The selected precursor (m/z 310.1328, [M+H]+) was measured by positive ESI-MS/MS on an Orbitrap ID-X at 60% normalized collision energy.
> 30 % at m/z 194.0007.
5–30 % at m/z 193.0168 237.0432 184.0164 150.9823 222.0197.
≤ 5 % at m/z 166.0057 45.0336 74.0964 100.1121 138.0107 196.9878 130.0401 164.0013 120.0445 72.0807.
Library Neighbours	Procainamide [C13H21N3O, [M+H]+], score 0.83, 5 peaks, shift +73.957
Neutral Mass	309.1244
Candidate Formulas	C13H19N5O2S (-1.4 ppm), C8H20ClN9S (+1.4 ppm), C21H15N3 (-3.5 ppm), C15H20ClN3O2 (+3.6 ppm), C14H20N3O3P (+4.2 ppm); 15 CHNOPSFCl formulas within 5 ppm
Formula	C15H20ClN3O2
Precursor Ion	C15H21ClN3O2+
Neutral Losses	C4H11N (diethylamine) to 237.0432
Groups	amide, methoxy, tertiary amine, nitrile, benzene ring, aryl chloride
Smiles	CCN(CC)CCNC(=O)c1cc(C#N)c(Cl)cc1OC
